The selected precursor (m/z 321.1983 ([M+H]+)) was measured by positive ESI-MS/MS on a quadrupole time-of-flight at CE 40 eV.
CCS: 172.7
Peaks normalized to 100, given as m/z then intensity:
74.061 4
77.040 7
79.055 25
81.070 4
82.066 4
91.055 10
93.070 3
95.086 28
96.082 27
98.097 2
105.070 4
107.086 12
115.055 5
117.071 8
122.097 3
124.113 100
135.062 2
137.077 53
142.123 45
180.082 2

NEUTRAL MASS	320.1900
PRECURSOR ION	C18H26FN2O2+
FRAGMENTS	142.123 C8H16NO+, 137.077 C9H10F+, 124.113 C8H14N+
FORMULA	C18H25FN2O2
RDBE	7
GROUPS	alcohol; urea; benzene ring; piperidine; aryl fluoride
SMILES	Cc1cc(F)ccc1CCNC(=O)N1CCC(O)CC12CCC2
NAME	N-[2-(4-fluoro-2-methylphenyl)ethyl]-8-hydroxy-5-azaspiro[3.5]nonane-5-carboxamide
